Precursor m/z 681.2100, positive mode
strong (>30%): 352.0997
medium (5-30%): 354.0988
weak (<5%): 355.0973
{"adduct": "[2M+Na]+", "formula": "C15H20FNO4S", "instrument": "Bruker timsTOF Pro 2", "collision_energy": "40 eV", "ccs": "245.7"}
